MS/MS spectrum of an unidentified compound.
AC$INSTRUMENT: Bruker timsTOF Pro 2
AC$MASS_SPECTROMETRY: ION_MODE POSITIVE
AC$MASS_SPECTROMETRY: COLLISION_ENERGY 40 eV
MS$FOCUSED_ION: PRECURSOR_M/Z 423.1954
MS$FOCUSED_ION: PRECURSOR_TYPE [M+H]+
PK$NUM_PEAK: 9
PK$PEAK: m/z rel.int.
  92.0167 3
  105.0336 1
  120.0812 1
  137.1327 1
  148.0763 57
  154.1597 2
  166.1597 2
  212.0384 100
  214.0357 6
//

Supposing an [M+H]+ ion, M works out to 423.1954 - 1.0073 = 422.1881 Da.
Formula: C21H30N2O5S, +1.4 ppm, RDBE 8 (one of 146 candidates at 10 ppm).
So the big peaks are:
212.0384 C9H10NO3S+, loss of C12H21NO2
148.0763 C9H10NO+, loss of C12H21NO4S
92.0167 C2H6NOS+, loss of C19H25NO4
Rough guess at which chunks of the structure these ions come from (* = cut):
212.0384 *C(=O)c1ccc(S(=O)(=O)N(C)C)cc1
Correct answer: CN(C)S(=O)(=O)c1ccc(C(=O)OCC(=O)N2CC3(C)CC2CC(C)(C)C3)cc1 with formula C21H30N2O5S
